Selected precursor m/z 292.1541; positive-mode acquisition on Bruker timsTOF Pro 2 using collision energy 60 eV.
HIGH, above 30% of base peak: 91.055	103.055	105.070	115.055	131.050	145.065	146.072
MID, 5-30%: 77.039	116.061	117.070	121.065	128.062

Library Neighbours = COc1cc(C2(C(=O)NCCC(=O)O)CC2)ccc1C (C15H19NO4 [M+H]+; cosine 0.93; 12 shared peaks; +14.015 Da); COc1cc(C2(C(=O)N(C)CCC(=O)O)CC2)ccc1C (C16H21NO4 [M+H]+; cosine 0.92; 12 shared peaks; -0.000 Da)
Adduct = [M+H]+
Formula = C16H21NO4
Fragments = 146.072 C10H10O+, 131.050 C9H7O+, 103.055 C8H7+
Smiles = COc1cc(C2(C(=O)N(C)C(C)C(=O)O)CC2)ccc1C
